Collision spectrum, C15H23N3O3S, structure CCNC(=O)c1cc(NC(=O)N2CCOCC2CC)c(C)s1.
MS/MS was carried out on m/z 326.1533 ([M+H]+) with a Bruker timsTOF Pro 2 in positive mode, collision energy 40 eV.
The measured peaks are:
70.029 66 C3H4NO+
72.045 24 C3H6NO+
88.040 41 C3H6NO2+
100.040 18 C4H6NO2+
112.023 3 C5H6NS+
114.092 3 C6H12NO+
116.108 28 C6H14NO+
140.017 8 C6H6NOS+
142.088 5 C7H12NO2+
165.996 100 C7H4NO2S+
167.992 4
211.054 26 C9H11N2O2S+
Ion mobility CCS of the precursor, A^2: 184.2
